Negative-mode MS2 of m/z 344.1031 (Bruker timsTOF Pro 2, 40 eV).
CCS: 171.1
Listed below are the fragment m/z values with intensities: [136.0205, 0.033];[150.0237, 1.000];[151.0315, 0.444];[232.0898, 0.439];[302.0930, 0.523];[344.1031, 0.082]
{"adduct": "[M-H]-", "neutral_mass": "345.1100", "formula": "C15H15F4N3O2", "smiles": "CC(=O)N1CC(Nc2nc3cc(F)ccc3o2)CCC1C(F)(F)F"}
